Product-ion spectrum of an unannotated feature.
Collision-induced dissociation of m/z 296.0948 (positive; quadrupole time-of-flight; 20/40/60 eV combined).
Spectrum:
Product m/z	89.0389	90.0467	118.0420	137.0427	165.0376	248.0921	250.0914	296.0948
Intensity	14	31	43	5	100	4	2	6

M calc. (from [M+H]+): 296.0948 - 1.0073 = 295.0875 Da
Of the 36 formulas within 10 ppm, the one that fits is C14H17NO4S (-1.0 ppm, RDBE 7).
Reading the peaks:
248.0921 C13H14NO4+, loss of methanethiol (CH4S)
165.0376 C9H9OS+, loss of C5H9NO3
137.0427 C8H9S+, loss of C6H9NO4
118.0420 C8H6O+, loss of C6H12NO3S
90.0467 C7H6+, loss of C7H12NO4S
89.0389 C7H5+, loss of C7H13NO4S
Substructures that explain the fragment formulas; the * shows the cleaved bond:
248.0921 *Cc1ccc(C(=O)N2CCOC(C(=O)O)C2)cc1
165.0376 *C(=O)c1ccc(CSC)cc1
137.0427 *c1ccc(CSC)cc1
118.0420 *Cc1ccc(C(*)=O)cc1
Pretty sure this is CSCc1ccc(C(=O)N2CCOC(C(=O)O)C2)cc1 - formula checks out as C14H17NO4S.
